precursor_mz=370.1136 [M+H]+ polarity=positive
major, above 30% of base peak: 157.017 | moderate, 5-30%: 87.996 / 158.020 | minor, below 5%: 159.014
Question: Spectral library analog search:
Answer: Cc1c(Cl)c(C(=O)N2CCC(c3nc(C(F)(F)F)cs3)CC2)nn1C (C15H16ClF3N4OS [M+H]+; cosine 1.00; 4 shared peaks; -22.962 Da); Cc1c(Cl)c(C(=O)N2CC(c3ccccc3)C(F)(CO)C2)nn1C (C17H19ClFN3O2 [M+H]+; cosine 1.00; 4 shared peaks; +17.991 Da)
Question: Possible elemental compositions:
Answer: C17H18ClF2N3O2 (+2.1 ppm), C10H21F2NO11 (-5.3 ppm), C15H17ClF5N3 (+8.7 ppm); 106 CHNOPSFCl formulas within 10 ppm
Question: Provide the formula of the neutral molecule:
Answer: C17H18ClF2N3O2
Question: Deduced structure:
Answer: Cc1c(Cl)c(C(=O)NC2CCCC2Oc2cc(F)cc(F)c2)nn1C
Question: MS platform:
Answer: Bruker timsTOF Pro 2
Question: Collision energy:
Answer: 60 eV
Question: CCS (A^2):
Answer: 182.4
